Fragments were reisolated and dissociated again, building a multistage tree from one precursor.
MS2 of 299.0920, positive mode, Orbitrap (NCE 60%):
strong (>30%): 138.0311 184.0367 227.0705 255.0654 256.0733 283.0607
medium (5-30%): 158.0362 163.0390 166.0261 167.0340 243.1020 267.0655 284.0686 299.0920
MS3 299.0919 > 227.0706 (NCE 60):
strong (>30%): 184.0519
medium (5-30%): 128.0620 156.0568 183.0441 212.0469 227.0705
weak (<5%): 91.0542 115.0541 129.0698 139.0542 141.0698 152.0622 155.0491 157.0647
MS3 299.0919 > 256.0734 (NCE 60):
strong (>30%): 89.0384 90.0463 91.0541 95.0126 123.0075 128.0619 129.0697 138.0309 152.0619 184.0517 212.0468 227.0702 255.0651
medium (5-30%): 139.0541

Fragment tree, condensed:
C17H15O5+ -(C3H4O2)-> C14H11O3+
C17H15O5+ -(C2H3O)-> C15H12O4+
adduct: [M+H]+
formula: C17H14O5
smiles: COc1ccc(-c2coc3cc(OC)cc(O)c3c2=O)cc1
name: 5-Hydroxy-4',7-dimethoxyisoflavone
